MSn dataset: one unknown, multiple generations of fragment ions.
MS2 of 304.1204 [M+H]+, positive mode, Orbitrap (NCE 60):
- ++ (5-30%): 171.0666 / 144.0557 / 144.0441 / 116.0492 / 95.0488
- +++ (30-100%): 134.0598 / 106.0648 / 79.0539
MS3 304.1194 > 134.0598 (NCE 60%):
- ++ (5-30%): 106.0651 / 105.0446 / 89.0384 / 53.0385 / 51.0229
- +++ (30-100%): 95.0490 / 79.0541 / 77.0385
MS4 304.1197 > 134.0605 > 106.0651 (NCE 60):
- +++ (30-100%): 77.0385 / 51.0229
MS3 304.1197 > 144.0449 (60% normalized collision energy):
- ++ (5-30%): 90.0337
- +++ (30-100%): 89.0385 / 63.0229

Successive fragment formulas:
C17H14N5O+ -(C8H8N4)-> C9H6NO+
Elemental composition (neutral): C17H13N5O
Identify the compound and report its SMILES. Cc1ccc2ncnc(Oc3ccc(-n4cncn4)cc3)c2c1
